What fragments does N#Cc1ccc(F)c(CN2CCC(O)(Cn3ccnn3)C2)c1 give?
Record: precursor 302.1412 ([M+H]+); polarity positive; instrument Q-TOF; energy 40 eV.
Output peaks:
High (30-100%): [134.041 [C8H5FN+]]
Mid (5-30%): [163.067 [C9H8FN2+]]
Low (0-5%): [70.041 [C2H4N3+] 107.029 [C7H4F+] 148.056 [C9H7FN+] 215.098 [C13H12FN2+] 233.110 [C13H14FN2O+]]
Ion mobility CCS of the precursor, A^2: 162.5
